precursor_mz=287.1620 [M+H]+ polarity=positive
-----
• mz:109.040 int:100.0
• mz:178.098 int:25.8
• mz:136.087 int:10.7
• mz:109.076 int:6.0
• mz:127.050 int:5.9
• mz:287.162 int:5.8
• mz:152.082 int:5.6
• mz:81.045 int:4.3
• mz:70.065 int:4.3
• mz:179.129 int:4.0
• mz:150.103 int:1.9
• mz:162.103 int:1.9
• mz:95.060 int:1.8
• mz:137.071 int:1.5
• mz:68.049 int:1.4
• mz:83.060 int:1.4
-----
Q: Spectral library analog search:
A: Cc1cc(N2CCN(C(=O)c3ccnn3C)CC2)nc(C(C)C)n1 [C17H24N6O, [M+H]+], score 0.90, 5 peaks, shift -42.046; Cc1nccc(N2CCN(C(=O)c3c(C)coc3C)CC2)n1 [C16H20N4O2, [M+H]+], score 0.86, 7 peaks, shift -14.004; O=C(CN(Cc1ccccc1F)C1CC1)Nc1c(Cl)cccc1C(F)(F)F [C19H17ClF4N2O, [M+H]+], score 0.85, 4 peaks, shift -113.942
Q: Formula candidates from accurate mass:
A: C14H18N6O (+1.8 ppm), C11H19FN6O2 (-2.2 ppm), C14H26N2S2 (+3.4 ppm); 9 CHNOPSFCl formulas within 5 ppm
Q: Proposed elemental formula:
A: C14H18N6O
Q: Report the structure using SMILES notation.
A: Cc1nccc(N2CCN(C(=O)c3cncn3C)CC2)n1
Q: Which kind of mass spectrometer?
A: Orbitrap ID-X
Q: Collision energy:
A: NCE 45%
